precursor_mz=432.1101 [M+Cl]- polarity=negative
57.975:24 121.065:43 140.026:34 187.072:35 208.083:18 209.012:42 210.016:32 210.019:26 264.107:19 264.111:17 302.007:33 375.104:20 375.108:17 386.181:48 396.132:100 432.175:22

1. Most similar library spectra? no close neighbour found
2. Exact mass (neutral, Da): 397.1418
3. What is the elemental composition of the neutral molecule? C19H20ClN7O
4. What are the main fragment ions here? 396.132 C19H19ClN7O-; 187.072 C8H7N6-
5. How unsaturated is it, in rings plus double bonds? 13
6. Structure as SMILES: Cc1ccc(NC(=O)C2CCCN(c3ccc(-n4cncn4)nn3)C2)c(Cl)c1
7. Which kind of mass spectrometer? Orbitrap ID-X
8. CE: NCE 20/30/60 merged
